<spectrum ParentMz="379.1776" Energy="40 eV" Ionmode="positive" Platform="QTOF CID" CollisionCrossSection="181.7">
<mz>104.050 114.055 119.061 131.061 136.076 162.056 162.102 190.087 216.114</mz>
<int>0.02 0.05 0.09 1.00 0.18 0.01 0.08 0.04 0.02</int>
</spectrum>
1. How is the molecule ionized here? [M+H]+
2. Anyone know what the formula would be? C21H22N4O3
3. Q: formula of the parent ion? C21H23N4O3+
4. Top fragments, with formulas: 162.102 C9H12N3+; 136.076 C8H10NO+; 131.061 C8H7N2+; 119.061 C7H7N2+; 114.055 C5H8NO2+
5. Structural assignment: COc1cccc(N2CC(C(=O)N(C)Cc3nc4ccccc4[nH]3)CC2=O)c1
6. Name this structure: N-[(1H-1,3-benzodiazol-2-yl)methyl]-1-(3-methoxyphenyl)-N-methyl-5-oxopyrrolidine-3-carboxamide
